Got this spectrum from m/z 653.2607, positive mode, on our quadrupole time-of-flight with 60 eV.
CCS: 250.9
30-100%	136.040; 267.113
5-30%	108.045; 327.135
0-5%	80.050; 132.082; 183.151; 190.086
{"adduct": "[2M+H]+", "formula": "C18H18N2O4", "fragments": "327.135 C18H19N2O4+; 267.113 C16H15N2O2+; 136.040 C7H6NO2+; 108.045 C6H6NO+", "smiles": "COC(=O)C1c2ccccc2CCN1C(=O)c1ccn(C)c(=O)c1"}
